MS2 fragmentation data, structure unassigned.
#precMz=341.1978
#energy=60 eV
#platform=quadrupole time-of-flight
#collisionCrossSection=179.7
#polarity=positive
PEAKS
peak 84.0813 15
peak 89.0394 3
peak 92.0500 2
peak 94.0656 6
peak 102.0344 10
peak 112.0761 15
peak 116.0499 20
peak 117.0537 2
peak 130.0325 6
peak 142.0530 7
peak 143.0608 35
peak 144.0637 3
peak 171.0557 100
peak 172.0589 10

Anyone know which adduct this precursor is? [M+H]+
Formula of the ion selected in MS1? C19H25N4O2+
Q: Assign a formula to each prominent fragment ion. 171.0557 C10H7N2O+, 143.0608 C9H7N2+, 116.0499 C8H6N+, 112.0761 C6H10NO+, 84.0813 C5H10N+
Which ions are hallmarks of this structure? 84.0813 = tetrahydropyridinium (piperidine type)
Empirical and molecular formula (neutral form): C19H24N4O2
Compute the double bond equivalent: 10
Detected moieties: amide; benzene ring; piperidine; imidazole
Suggested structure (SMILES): CCCNC(=O)C1CCN(C(=O)c2ccccc2-c2ncc[nH]2)CC1
